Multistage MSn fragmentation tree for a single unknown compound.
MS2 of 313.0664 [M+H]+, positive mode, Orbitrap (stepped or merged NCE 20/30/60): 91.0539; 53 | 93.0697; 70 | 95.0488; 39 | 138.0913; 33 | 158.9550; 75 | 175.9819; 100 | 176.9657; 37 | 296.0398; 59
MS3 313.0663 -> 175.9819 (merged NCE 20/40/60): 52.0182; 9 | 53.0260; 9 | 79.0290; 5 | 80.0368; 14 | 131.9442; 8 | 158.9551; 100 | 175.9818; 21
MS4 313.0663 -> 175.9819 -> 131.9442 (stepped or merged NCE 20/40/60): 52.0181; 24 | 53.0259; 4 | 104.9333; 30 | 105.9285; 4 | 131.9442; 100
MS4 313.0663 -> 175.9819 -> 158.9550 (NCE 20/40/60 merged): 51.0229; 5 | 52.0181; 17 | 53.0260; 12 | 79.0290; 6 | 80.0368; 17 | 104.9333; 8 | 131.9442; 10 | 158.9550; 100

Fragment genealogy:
C12H18BrN4O+ -(C8H11NO)-> C4H7BrN3+ -(CH4N2)-> C3H3BrN+
C12H18BrN4O+ -(C8H11NO)-> C4H7BrN3+ -(H3N)-> C4H4BrN2+
Q: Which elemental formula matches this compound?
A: C12H17BrN4O
Q: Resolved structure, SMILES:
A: c1(Br)cn[nH]c1CNC(=O)C1CC2CC(N)C2C1
